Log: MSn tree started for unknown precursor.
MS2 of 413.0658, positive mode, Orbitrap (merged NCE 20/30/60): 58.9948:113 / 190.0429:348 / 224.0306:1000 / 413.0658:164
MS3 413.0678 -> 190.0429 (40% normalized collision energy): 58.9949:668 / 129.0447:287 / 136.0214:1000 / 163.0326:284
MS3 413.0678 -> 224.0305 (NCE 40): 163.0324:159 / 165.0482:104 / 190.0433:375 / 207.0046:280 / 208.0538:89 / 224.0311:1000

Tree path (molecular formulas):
C18H17N6S3+ -(C9H9N3S2)-> C9H8N3S+
C18H17N6S3+ -(C9H7N3S)-> C9H10N3S2+
ADDUCT: [M+H]+
FORMULA: C18H16N6S3
SMILES: Nc1nc(SCc2nnc(Nc3ccccc3)s2)nc2sc3c(c12)CCC3
